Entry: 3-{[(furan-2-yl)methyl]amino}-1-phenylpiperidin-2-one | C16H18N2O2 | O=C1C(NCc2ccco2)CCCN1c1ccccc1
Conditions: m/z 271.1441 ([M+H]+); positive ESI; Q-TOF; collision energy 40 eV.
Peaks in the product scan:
{"moz": [81.0344,106.0773,120.0441,146.0972,146.1047,150.0926,162.1129,167.0750,174.0915],
 "rel_int": [100,4,3,29,6,5,4,3,16],
 "ion": ["C5H5O+","","C7H6NO+","C10H12N+","","C9H12NO+","","","C11H12NO+"]}
